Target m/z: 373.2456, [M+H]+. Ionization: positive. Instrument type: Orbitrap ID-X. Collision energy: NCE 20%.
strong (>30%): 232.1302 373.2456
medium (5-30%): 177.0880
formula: C18H28N8O
smiles: CC1CCC(NC(=O)CN2CCN(c3ncnc4c3nnn4C)CC2)CC1
